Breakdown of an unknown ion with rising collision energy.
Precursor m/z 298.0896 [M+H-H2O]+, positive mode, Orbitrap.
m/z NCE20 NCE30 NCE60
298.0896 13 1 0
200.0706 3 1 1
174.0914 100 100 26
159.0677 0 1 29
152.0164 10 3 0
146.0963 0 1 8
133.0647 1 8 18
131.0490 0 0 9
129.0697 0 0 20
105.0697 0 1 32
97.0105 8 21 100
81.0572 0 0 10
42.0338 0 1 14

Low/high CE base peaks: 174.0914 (C11H12NO+) / 97.0105 (C5H5S+).
fragments: 174.0914 C11H12NO+; 159.0677 C10H9NO+; 133.0647 C9H9O+; 129.0697 C10H9+; 105.0697 C8H9+; 97.0105 C5H5S+; 42.0338 C2H4N+
formula: C17H17NO3S
smiles: CC(O)(CNC(=O)Cc1ccsc1)c1cc2ccccc2o1
